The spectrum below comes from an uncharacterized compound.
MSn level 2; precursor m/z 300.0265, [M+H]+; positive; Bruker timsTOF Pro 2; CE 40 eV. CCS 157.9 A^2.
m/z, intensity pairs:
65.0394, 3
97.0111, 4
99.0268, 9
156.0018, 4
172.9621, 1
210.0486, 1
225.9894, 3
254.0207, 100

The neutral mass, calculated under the [M+H]+ assumption, is 300.0265 - 1.0073 = 299.0192 Da.
Tolerance 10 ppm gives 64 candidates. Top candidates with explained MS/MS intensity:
C8H8F3N3O4S +1.5 ppm, 100%
C11H10FN3O2S2 -2.1 ppm, 100%
C13H11ClFNO2S +3.1 ppm, 100%
C13H11ClFNO2S and C8H8F3N3O4S tie on the fragments. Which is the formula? C13H11ClFNO2S (+3.1 ppm, RDBE 8).
Top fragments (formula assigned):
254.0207 C12H10ClFNS+, loss of formic acid (or H2O + CO) (CH2O2)
225.9894 C10H6ClFNS+, loss of C3H6O2
Substructures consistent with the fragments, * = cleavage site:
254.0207 *C(C)(C)c1csc(-c2c(F)cccc2Cl)n1
Compound: 2-[2-(2-chloro-6-fluorophenyl)-1,3-thiazol-4-yl]-2-methylpropanoic acid. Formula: C13H11ClFNO2S. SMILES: c1sc(-c2c(F)cccc2Cl)nc1C(C)(C)C(=O)O.
